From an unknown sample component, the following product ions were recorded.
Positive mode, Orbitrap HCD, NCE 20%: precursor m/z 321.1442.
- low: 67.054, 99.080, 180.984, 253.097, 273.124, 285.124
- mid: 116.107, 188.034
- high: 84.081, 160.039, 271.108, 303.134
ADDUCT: [M+H]+
NEUTRAL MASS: 320.1372
PRECURSOR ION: C16H21N2O5+
FORMULA: C16H20N2O5
GROUPS: amide, imide, alcohol, methoxy, benzene ring
SMILES: COCCC(C)(O)CNC(=O)CN1C(=O)c2ccccc2C1=O
